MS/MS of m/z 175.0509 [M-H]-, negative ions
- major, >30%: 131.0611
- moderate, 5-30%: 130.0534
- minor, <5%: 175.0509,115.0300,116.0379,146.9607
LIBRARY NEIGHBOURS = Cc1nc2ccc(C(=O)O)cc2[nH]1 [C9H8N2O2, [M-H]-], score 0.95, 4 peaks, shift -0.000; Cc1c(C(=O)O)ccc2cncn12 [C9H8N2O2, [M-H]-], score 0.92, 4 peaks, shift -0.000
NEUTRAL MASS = 176.0586
CANDIDATE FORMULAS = C9H8N2O2 (-2.3 ppm), C4H9ClN6 (+2.6 ppm)
FORMULA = C9H8N2O2
PRECURSOR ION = C9H7N2O2-
FRAGMENTS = 131.0611 C8H7N2-; 130.0534 C8H6N2-
NEUTRAL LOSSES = CO2 (carbon dioxide) to 131.0611
SMILES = Cc1nc2c(C(=O)O)cccc2[nH]1
INSTRUMENT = Orbitrap ID-X, MSn scans merged into one pseudo-MS2
COLLISION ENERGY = stepped or merged NCE 20/30/40/60
